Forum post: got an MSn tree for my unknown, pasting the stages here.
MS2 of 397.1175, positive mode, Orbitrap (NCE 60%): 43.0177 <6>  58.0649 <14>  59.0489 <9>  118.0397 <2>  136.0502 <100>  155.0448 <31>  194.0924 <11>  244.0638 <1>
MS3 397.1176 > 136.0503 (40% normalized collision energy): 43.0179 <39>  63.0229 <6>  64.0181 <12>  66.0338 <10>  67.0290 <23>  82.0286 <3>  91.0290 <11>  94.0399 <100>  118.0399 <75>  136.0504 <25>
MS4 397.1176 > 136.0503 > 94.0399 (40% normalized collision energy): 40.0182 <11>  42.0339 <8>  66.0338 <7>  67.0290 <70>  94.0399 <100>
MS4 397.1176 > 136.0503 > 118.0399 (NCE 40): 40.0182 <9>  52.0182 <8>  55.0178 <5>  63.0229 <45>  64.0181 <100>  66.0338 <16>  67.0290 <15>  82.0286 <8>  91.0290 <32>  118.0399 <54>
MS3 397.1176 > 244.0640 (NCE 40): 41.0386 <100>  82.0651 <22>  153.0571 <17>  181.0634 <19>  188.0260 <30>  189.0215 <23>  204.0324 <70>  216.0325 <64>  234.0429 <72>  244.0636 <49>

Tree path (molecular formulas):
C19H18ClN6O2+ -(C13H12ClN3O)-> C6H6N3O+ -(C2H2O)-> C4H4N3+
C19H18ClN6O2+ -(C13H12ClN3O)-> C6H6N3O+ -(H2O)-> C6H4N3+
C19H18ClN6O2+ -(C6H7N3O2)-> C13H11ClN3+
1. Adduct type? [M+H]+
2. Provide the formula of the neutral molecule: C19H17ClN6O2
3. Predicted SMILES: c1c(C(C)=O)n[nH]c1C(=O)NC(C)Cn1ccc(-c2ccc(C#N)c(Cl)c2)n1
